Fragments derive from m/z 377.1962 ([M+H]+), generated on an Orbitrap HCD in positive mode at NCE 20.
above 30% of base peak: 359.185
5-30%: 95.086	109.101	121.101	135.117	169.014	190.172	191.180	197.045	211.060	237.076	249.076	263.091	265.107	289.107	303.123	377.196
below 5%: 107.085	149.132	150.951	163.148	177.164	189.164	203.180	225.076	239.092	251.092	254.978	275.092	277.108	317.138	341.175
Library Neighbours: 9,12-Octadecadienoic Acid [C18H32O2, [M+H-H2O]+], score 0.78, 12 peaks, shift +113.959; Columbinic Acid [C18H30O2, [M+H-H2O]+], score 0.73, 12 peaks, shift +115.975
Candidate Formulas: C21H28O6 (+0.9 ppm), C12H22F2N10O2 (-1.6 ppm), C14H25F5N4O2 (-2.2 ppm), C20H23F3N4 (+3.8 ppm); 36 CHNOPSFCl formulas within 5 ppm
Formula: C21H28O6
Fragments: 359.185 C21H27O5+, 263.091 C14H15O5+, 211.060 C10H11O5+, 191.180 C14H23+, 190.172 C14H22+, 135.117 C10H15+, 121.101 C9H13+, 95.086 C7H11+
Groups: carboxylic acid; alcohol
Smiles: CC12CCC3C(C)(C)C(O)CCC3(C)C1Cc1c(oc(C(=O)O)cc1=O)O2
